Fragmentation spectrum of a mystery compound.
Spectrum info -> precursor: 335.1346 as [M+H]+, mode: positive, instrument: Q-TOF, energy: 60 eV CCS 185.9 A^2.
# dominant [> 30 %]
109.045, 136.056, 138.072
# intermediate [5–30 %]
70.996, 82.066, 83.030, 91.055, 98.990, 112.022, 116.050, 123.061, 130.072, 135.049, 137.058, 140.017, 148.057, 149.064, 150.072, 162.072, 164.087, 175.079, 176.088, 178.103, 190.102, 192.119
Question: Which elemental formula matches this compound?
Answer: C16H19FN4OS
Question: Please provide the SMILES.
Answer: Cc1nnsc1C(=O)NC1CCCN(c2cc(C)ccc2F)C1
Question: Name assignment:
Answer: N-[1-(2-fluoro-5-methylphenyl)piperidin-3-yl]-4-methyl-1,2,3-thiadiazole-5-carboxamide
